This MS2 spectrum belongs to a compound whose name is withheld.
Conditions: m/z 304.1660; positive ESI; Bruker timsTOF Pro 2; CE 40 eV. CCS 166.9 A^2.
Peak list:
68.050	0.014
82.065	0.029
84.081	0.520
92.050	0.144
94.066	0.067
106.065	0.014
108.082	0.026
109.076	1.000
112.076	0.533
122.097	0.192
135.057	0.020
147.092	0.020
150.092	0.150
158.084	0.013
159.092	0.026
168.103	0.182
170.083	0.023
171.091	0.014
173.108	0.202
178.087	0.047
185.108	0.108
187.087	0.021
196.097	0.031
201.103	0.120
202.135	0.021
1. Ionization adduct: [M+H]+
2. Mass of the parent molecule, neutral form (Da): 303.1583
3. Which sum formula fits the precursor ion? C16H22N3O3+
4. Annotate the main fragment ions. 173.108 C11H13N2+, 168.103 C9H14NO2+, 150.092 C9H12NO+, 122.097 C8H12N+, 112.076 C6H10NO+, 109.076 C6H9N2+, 92.050 C6H6N+, 84.081 C5H10N+
5. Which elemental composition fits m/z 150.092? C9H12NO+
6. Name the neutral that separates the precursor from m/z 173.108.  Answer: C5H9NO3
7. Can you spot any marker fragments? 84.081 = tetrahydropyridinium (piperidine type)
8. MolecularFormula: C16H21N3O3
9. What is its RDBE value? 8
10. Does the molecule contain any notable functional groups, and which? amide, alcohol, pyridine, piperidine
11. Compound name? 1-(1-hydroxycyclopropanecarbonyl)-N-(4-methylpyridin-2-yl)piperidine-4-carboxamide
12. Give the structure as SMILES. O=C(N1CCC(C(=O)Nc2cc(C)ccn2)CC1)C1(O)CC1
